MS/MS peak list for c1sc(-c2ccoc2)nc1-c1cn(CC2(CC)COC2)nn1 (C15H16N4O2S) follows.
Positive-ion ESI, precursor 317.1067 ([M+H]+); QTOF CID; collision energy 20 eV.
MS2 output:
ABUNDANT (> 30 %) | 191.0279, 205.0438, 317.1077 [C15H17N4O2S+]
LESS ABUNDANT (5–30 %) | 164.0171, 191.0043, 219.0319, 232.0798, 242.0621, 259.0911, 260.0779, 271.0909, 289.1016
